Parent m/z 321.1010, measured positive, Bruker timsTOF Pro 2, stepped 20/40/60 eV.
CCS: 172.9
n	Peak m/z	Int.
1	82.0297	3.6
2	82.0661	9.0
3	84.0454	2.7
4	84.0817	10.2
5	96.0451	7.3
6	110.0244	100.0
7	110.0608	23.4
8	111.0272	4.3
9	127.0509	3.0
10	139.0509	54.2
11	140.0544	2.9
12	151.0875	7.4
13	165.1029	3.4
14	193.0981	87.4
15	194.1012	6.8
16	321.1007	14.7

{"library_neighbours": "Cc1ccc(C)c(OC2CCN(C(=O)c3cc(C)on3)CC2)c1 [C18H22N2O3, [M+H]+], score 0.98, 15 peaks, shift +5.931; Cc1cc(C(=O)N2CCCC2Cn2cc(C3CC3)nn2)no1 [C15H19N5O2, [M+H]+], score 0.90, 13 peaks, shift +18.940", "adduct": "[M+H]+", "candidate_formulas": "C12H10F2N8O (-2.6 ppm), C16H17ClN2O3 (+3.0 ppm), C11H23ClF2N2S2 (-6.9 ppm); 75 CHNOPSFCl formulas within 10 ppm", "formula": "C16H17ClN2O3", "fragments": "193.0981 C10H13N2O2+, 139.0509 C6H7N2O2+, 110.0608 C6H8NO+, 110.0244 C5H4NO2+, 84.0817 C5H10N+", "diagnostic_ions": "84.0817 = tetrahydropyridinium (piperidine type)", "smiles": "Cc1cc(C(=O)N2CCC(Oc3ccccc3Cl)CC2)no1"}
